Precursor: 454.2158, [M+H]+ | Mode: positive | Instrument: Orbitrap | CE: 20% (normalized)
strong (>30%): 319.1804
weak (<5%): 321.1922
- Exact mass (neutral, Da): 453.2086
- What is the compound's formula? C25H31N3O3S
- What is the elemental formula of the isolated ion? C25H32N3O3S+
- Can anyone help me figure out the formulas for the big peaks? 319.1804 C21H23N2O+
- SMILES: O=S1(=O)CCN(Cc2cc(NCC3CCOCC3)c3[nH]c(-c4ccccc4)cc3c2)CC1
